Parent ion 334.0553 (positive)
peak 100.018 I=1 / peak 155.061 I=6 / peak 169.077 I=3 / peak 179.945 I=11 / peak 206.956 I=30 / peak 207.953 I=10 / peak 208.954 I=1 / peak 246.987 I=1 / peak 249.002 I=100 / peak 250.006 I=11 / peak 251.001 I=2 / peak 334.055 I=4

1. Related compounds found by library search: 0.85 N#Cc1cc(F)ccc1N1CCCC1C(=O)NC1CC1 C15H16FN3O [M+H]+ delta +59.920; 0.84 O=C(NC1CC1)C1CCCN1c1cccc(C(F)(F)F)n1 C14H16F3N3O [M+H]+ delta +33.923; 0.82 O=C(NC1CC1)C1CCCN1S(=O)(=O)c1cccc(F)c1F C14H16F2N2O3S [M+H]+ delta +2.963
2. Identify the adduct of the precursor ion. [M+H]+
3. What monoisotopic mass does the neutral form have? 333.0477
4. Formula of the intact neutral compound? C15H16BrN3O
5. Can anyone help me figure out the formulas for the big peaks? 249.002 C11H10BrN2+, 206.956 C8H4BrN2+, 179.945 C7H3BrN+, 169.077 C11H9N2+, 155.061 C10H7N2+
6. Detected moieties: amide; aniline nitrogen; nitrile; benzene ring; pyrrolidine; aryl bromide
7. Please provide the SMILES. N#Cc1ccc(N2CCCC2C(=O)NC2CC2)c(Br)c1
8. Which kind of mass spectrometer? Bruker timsTOF Pro 2
9. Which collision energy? stepped 20/40/60 eV
10. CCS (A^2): 169.5
